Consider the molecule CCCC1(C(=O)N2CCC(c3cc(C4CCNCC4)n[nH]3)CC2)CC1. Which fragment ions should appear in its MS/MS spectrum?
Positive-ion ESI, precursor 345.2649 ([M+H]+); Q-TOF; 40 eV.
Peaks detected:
83.086 (22), 111.081 (100), 178.135 (8), 233.177 (16), 235.192 (15), 261.171 (18), 317.270 (6), 345.267 (21)
Collision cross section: 186.7
